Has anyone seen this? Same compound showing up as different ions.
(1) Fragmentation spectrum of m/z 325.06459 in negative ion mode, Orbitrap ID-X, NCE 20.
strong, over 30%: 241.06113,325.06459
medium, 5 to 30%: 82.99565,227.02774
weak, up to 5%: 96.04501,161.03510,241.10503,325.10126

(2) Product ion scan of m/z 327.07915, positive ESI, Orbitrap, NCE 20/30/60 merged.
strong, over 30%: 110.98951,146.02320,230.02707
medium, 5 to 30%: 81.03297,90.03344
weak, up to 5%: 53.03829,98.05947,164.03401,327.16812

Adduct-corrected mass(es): 326.0719 from 325.06459 as [M-H]-; 326.0719 from 327.07915 as [M+H]+.
formula: C17H14N2O3S
fragments: from the [M-H]- precursor, 241.06113 C13H9N2O3-, 227.02774 C12H7N2OS-, 82.99565 C4H3S-
smiles: O=C(Nc1ccccc1C(=O)NCc1ccco1)c1cccs1
